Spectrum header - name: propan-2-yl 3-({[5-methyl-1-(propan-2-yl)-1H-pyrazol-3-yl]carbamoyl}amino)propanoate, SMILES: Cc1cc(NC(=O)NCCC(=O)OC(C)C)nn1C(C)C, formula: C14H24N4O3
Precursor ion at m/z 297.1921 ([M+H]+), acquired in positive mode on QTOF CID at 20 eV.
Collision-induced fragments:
mz,intensity
90.056,132
124.051,62
132.103,217
140.119,631
166.098,999
183.124,73
194.130,55
195.125,197
220.109,67
237.135,493
255.146,801
297.193,688
Ion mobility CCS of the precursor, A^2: 175.7
